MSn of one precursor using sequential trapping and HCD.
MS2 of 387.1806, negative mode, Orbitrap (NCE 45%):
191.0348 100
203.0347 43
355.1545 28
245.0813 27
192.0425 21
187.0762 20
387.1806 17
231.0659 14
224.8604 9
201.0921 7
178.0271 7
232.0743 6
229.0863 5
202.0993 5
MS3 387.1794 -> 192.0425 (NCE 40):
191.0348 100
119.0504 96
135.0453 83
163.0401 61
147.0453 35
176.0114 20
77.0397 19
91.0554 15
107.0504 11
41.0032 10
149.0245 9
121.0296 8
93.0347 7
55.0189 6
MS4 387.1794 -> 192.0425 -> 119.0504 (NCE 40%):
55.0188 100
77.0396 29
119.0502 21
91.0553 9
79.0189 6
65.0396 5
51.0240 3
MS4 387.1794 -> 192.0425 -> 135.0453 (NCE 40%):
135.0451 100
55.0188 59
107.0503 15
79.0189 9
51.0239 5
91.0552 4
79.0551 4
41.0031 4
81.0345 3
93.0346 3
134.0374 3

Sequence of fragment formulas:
C22H27O6- -(C12H19O2)-> C10H8O4- -(C2HO3)-> C8H7O-
C22H27O6- -(C12H19O2)-> C10H8O4- -(C2HO2)-> C8H7O2-
What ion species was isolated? [M-H]-
Neutral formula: C22H28O6
Suggested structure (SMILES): COc1c(C)c2c(c(O)c1CC=C(C)CCC=C(C)CCC(=O)O)C(=O)OC2
State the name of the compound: Mycophenolic acid IV
